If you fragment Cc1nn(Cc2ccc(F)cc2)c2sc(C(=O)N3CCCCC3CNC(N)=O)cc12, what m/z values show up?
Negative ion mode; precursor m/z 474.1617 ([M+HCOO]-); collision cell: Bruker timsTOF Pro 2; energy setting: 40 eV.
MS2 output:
428.154 7.4 "C21H23FN5O2S-"; 245.056 100.0 "C13H10FN2S-"; 136.011 7.3
